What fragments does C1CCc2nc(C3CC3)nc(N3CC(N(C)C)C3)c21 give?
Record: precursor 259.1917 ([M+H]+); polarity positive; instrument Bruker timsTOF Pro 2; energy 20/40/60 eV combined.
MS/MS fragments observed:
259.193 100 C15H23N4+
188.119 51 C11H14N3+
121.077 17 C7H9N2+
159.093 8 C10H11N2+
94.066 7
202.135 2 C12H16N3+
190.135 2 C11H16N3+
217.158 2
80.051 2 C5H6N+
214.135 2 C13H16N3+
